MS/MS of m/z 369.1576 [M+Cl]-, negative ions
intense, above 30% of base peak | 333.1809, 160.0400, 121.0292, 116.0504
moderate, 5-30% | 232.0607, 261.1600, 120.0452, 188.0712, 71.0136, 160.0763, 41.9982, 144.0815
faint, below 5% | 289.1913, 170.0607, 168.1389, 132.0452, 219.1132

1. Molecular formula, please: C18H26N2O4
2. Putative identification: proglumide
3. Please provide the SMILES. CCCN(CCC)C(=O)C(CCC(=O)O)NC(=O)c1ccccc1
4. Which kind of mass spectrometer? Orbitrap ID-X, MSn scans merged into one pseudo-MS2
5. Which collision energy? NCE 15/20/40/60 merged
